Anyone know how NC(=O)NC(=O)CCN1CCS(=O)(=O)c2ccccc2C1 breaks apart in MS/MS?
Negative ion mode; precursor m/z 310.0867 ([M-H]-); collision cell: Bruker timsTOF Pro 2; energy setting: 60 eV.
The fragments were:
(141.0020,1.00) [C6H5O2S-], (77.0389,0.63) [C6H5-], (142.0665,0.62) [C10H8N-], (116.0512,0.44) [C8H6N-], (102.0352,0.33) [C7H4N-], (130.0671,0.33) [C9H8N-], (158.0620,0.28) [C10H8NO-], (70.0290,0.22) [C3H4NO-]
Ion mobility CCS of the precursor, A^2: 167.8
